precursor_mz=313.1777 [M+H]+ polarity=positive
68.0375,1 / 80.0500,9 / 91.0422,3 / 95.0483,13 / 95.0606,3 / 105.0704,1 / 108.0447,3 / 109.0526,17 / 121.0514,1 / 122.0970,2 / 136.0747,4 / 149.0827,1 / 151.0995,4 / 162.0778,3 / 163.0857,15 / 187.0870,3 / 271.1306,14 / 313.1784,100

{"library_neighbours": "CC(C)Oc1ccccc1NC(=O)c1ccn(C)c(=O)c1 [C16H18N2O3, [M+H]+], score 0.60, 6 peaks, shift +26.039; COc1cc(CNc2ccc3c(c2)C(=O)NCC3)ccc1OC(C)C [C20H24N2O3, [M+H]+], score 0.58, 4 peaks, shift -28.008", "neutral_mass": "312.1699", "formula": "C16H20N6O", "precursor_ion": "C16H21N6O+", "name": "5,6-dimethyl-N-[(2-propoxypyridin-4-yl)methyl]-[1,2,4]triazolo[1,5-a]pyrimidin-7-amine", "smiles": "CCCOc1cc(CNc2c(C)c(C)nc3ncnn23)ccn1", "instrument": "Bruker timsTOF Pro 2", "collision_energy": "20/40/60 eV combined", "ccs": "181.8"}
